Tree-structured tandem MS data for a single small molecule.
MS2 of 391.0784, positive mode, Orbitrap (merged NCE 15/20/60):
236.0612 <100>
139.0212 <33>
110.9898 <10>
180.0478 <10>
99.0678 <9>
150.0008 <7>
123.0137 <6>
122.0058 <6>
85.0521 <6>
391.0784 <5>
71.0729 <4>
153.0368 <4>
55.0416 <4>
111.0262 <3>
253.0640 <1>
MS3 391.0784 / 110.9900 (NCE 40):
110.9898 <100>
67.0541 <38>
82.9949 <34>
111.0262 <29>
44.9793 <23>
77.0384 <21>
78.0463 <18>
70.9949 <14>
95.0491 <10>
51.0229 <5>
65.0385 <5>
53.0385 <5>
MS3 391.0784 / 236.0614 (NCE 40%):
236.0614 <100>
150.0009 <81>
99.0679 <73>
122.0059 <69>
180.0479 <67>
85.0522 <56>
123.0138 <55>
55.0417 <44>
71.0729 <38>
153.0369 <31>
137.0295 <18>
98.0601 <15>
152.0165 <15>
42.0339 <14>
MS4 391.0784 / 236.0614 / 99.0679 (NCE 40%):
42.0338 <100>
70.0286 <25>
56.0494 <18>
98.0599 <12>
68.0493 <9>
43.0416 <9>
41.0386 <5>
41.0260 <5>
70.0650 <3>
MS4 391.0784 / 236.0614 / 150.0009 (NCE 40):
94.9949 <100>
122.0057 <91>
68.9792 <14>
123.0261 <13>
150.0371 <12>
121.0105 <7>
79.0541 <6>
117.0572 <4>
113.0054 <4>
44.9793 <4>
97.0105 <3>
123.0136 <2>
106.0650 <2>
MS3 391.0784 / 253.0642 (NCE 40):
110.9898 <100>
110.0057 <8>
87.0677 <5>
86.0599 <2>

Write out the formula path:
C18H19N2O4S2+, minus C13H16N2O3S gives C5H3OS+
C18H19N2O4S2+, minus C7H7O2S gives C11H12N2O2S+, minus C4H8NO gives C7H4NOS+
C18H19N2O4S2+, minus C7H6OS gives C11H13N2O3S+
What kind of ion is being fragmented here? [M+H]+
Empirical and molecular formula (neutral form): C18H18N2O4S2
Compound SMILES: O=S(=O)(c1ccc(C)cc1)c1nc(-c2cccs2)oc1N1CCOCC1
